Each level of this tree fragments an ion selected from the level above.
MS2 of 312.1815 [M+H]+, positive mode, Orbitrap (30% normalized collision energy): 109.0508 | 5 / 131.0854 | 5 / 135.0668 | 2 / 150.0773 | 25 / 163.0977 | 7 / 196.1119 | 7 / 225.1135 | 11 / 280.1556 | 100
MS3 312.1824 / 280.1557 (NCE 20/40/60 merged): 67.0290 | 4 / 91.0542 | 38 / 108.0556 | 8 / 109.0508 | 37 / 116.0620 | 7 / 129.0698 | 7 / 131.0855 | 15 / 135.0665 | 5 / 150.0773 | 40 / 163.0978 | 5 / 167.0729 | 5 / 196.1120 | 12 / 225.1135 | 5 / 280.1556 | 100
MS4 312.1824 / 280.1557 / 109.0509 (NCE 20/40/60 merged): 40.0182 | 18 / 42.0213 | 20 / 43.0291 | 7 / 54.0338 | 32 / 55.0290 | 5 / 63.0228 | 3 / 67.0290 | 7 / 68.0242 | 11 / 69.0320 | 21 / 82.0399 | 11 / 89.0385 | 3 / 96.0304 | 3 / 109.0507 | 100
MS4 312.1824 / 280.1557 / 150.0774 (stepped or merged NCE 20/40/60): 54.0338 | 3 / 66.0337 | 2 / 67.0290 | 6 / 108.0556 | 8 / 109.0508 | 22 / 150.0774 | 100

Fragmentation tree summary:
C17H22N5O+, minus CH4O gives C16H18N5+, minus C10H10 gives C6H8N5+
{"formula": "C17H21N5O", "smiles": "CCC(CNc1cc(C)nc2ncnn12)(OC)c1ccccc1"}
